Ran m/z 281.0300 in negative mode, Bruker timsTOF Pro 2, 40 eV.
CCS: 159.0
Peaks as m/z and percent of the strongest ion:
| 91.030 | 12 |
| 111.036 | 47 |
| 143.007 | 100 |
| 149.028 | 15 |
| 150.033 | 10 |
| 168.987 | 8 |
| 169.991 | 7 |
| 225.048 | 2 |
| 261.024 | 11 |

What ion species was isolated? [M-H]-. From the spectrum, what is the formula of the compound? C13H9ClF2N2O. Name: 2-(2-chloro-4-fluorophenyl)-N-(3-fluoropyridin-4-yl)acetamide. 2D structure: O=C(Cc1ccc(F)cc1Cl)Nc1ccncc1F.
